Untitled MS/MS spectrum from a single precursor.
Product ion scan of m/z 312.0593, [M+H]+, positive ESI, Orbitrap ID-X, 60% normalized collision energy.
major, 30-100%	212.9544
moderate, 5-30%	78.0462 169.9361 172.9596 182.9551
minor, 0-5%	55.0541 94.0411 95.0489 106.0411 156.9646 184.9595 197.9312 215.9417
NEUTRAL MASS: 311.0521
FORMULA: C14H18BrNO2
SMILES: COc1ccc(Br)cc1C(=O)N1CCCCCC1
